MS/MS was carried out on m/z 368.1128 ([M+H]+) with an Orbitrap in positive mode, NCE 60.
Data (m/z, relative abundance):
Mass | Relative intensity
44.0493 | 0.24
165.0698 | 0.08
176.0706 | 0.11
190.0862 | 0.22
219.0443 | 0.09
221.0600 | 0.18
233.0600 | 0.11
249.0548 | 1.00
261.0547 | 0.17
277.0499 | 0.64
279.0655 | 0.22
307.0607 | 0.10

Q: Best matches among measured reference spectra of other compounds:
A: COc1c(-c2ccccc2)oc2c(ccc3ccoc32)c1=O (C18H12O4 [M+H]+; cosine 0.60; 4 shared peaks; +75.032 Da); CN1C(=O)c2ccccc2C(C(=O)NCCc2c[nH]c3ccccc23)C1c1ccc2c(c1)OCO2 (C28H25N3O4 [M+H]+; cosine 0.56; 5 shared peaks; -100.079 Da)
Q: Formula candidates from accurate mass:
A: C9H21F3N5O3PS (+0.1 ppm), C20H17NO6 (-0.2 ppm), C10H15F2N7O6 (+0.9 ppm), C11H25ClF2N3O2PS (-1.8 ppm), C13H14FN7O5 (+4.0 ppm); 54 CHNOPSFCl formulas within 5 ppm
Q: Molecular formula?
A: C20H17NO6
Q: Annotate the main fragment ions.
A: 277.0499 C17H9O4+, 249.0548 C16H9O3+, 44.0493 C2H6N+
Q: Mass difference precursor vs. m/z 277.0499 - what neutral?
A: C3H9NO2
Q: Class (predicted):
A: Phthalide isoquinolines
Q: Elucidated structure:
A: CN1CCc2cc3c(cc2C1C1OC(=O)c2c1ccc1c2OCO1)OCO3
Q: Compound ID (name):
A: bicuculline
Q: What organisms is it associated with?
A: Fumaria parviflora, Fumaria vaillantii, among others
